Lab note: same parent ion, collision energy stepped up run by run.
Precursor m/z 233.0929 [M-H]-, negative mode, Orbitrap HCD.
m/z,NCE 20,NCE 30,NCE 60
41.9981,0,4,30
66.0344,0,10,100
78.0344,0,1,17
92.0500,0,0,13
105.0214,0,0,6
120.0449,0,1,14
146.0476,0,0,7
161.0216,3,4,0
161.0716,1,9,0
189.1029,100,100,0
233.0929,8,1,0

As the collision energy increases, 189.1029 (C11H13N2O-) gives way to 66.0344 (C4H4N-) as the dominant ion.
Fragments	189.1029 C11H13N2O-, 92.0500 C6H6N-, 78.0344 C5H4N-, 66.0344 C4H4N-, 41.9981 CNO-
Formula	C12H14N2O3
Smiles	CC1(NC(=O)c2cccc(C(=O)O)n2)CCC1
